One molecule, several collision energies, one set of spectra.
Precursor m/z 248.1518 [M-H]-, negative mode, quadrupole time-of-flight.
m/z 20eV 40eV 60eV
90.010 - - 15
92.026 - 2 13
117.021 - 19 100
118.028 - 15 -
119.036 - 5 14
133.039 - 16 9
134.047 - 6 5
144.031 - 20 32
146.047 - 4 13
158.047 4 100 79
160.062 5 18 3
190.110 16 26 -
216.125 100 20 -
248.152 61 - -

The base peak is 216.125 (C11H14N5-) when the collision energy is low and 117.021 (C5HN4-) when it is high.
fragments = 216.125 C11H14N5-, 190.110 C9H12N5-, 160.062 C7H6N5-, 158.047 C7H4N5-, 146.047 C6H4N5-, 144.031 C6H2N5-, 119.036 C5H3N4-, 117.021 C5HN4-
formula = C12H19N5O
smiles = COCCN(CC(C)C)c1ncnc2nc[nH]c12
